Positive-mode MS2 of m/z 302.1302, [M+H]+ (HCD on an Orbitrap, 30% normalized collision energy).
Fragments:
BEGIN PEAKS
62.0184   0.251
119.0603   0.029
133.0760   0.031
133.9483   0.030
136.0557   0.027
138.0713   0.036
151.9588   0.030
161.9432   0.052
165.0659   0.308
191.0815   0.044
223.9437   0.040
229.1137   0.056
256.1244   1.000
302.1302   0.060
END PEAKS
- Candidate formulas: C10H24ClN3O3S (+0.8 ppm), C16H16FN3O2 (+0.9 ppm), C13H17F2N3O3 (-2.9 ppm); 17 CHNOPSFCl formulas within 5 ppm
- Deduce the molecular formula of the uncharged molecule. C16H16FN3O2
- What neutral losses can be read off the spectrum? CH2O2 (formic acid (or H2O + CO)) to 256.1244
- Any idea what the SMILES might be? O=C(O)c1cccc(N2CCN(c3ccc(F)cc3)CC2)n1
